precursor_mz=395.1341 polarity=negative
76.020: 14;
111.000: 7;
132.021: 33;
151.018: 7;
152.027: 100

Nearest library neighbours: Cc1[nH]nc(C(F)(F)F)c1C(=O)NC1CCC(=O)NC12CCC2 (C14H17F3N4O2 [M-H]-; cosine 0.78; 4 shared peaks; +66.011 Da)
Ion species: [M-H]-
Formulas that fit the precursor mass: C18H19F3N4O3 (+1.1 ppm), C13H20ClF3N8O (+3.3 ppm), C13H26F2O11 (-7.4 ppm); 142 CHNOPSFCl formulas within 10 ppm
Molecular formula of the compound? C18H19F3N4O3
What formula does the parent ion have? C18H18F3N4O3-
MS2 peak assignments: 152.027 C6H3FN3O-
Annotated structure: Cc1ccc(NC(=O)c2c(C(F)(F)F)n[nH]c2C)cc1C(=O)N1CCOCC1
MS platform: Bruker timsTOF Pro 2
CE: 60 eV
Collision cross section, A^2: 191.9
